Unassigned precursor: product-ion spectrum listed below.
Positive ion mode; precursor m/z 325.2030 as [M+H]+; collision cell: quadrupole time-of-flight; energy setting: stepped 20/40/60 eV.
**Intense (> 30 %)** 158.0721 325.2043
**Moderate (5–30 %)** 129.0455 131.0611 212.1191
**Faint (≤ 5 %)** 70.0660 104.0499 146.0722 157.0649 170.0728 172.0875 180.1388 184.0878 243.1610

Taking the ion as [M+H]+, the neutral mass is 325.2030 - 1.0073 = 324.1957 Da.
Accurate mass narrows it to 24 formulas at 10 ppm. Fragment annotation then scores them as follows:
C19H24N4O +2.2 ppm, 100%
C17H29N2O2P -2.9 ppm, 91%
C18H29ClN2O -3.4 ppm, 84%
C14H30FN2O3P -6.4 ppm, 59%
C12H21FN10 +7.0 ppm, 96%
Formula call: C19H24N4O | +2.2 ppm | RDBE 10
Fragment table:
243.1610 C14H19N4+, loss of C5H6O
212.1191 C13H14N3+, loss of C6H11NO
184.0878 C11H10N3+, loss of C8H15NO
180.1388 C11H18NO+, loss of C8H7N3
158.0721 C9H8N3+, loss of C10H17NO
131.0611 C8H7N2+, loss of C11H18N2O
129.0455 C8H5N2+, loss of C11H20N2O
Fragments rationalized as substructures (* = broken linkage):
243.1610 *N(C)C1CCN(c2ncnc3ccccc23)CC1
212.1191 *C1CCN(c2ncnc3ccccc23)CC1
180.1388 *CCC(CC*)N(C)C(=O)CCC=C
131.0611 *c1ncnc2ccccc12
ID: C=CCCC(=O)N(C)C1CCN(c2ncnc3ccccc23)CC1  FORMULA: C19H24N4O
